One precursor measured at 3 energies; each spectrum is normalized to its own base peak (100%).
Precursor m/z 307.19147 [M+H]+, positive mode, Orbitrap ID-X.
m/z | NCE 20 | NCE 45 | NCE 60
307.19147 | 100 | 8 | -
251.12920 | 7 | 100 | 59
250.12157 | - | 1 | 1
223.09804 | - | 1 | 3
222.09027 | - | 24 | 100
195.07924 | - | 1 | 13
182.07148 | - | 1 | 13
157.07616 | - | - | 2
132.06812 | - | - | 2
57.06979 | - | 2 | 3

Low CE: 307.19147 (C19H23N4+) most intense. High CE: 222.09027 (C13H10N4+) most intense.
{"fragments": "251.12920 C15H15N4+, 222.09027 C13H10N4+", "formula": "C19H22N4", "smiles": "CCCc1cc(NC(C)CC)n2c(nc3ccccc32)c1C#N"}
